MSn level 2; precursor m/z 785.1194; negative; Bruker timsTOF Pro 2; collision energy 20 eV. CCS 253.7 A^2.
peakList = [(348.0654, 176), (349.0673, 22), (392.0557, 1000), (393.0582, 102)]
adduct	[2M-H]-
formula	C14H17F2N3O4S2
precursor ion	C28H33F4N6O8S4-
